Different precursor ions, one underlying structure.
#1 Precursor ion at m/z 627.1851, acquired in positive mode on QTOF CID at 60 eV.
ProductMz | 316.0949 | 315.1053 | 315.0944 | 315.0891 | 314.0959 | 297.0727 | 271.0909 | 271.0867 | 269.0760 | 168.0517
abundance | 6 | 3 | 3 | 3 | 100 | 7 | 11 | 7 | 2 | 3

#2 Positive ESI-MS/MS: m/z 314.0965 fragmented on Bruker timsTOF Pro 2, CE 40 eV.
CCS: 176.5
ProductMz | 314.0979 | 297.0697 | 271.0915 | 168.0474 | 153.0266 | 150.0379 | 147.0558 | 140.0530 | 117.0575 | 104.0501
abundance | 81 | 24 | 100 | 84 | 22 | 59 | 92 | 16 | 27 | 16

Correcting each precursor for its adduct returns 313.0889 from 627.1851 as [2M+H]+, 313.0892 from 314.0965 as [M+H]+.
Question: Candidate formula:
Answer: C16H15N3O2S
Question: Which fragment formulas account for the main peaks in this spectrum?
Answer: from the [2M+H]+ precursor, 314.0959 C16H16N3O2S+; 271.0909 C15H15N2OS+
Question: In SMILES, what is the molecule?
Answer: CC(C)c1csc2nc(-c3cccc(C(N)=O)c3)[nH]c(=O)c12
